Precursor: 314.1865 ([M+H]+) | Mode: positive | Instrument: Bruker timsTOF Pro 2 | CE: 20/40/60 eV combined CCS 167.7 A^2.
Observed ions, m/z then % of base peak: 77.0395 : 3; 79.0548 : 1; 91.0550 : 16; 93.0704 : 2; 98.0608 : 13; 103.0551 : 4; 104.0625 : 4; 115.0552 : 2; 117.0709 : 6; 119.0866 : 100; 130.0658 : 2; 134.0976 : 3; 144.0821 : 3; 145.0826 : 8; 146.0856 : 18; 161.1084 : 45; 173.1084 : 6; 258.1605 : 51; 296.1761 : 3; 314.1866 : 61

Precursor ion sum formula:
C18H24N3O2+
Neutral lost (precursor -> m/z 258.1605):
C3H4O
Neutral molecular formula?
C18H23N3O2
Molecular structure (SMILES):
CCC(=O)N1CCC(c2nc(Cc3cc(C)ccc3C)no2)C1
